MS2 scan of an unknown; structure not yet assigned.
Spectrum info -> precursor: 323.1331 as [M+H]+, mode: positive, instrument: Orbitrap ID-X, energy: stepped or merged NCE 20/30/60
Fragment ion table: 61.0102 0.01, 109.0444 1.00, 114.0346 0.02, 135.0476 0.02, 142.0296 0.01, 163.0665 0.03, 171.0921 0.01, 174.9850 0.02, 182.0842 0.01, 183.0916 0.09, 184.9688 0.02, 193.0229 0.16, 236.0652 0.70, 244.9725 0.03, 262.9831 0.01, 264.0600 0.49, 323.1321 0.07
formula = C15H19FN4OS
smiles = c1cc(F)ccc1Cc1nnc(N(C)CC(=O)NC(C)C)s1
name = 2-({5-[(4-fluorophenyl)methyl]-1,3,4-thiadiazol-2-yl}(methyl)amino)-N-(propan-2-yl)acetamide
